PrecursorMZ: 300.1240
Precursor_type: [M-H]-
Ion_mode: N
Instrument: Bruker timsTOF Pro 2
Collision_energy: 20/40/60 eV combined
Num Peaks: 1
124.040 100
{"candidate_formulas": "C17H19NO4 (-0.4 ppm), C11H20N5O3P (+3.0 ppm), C10H24NO7P (+7.4 ppm), C8H24N5O3PS (-8.2 ppm), C15H16FN5O (-8.7 ppm); 31 CHNOPSFCl formulas within 10 ppm", "formula": "C17H19NO4", "precursor_ion": "C17H18NO4-", "groups": "carboxylic acid, amide, benzene ring, furan", "smiles": "c1oc(C)cc1C(=O)NCC(CC)(C(=O)O)c1ccccc1"}
